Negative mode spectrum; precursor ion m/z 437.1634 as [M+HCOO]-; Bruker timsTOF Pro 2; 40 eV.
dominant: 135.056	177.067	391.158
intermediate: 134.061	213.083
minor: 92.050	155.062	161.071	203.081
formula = C22H21FN4O2
fragments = 391.158 C22H20FN4O2-, 213.083 C13H10FN2-, 177.067 C9H9N2O2-, 135.056 C7H7N2O-, 134.061 C8H8NO-
neutral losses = CH2O2 (formic acid from the adduct) to 391.158
rdbe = 14
groups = amide, benzene ring, pyrazole, aryl fluoride
smiles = CC(=O)Nc1cccc(C(=O)NC2CCCc3c2cnn3-c2ccccc2F)c1
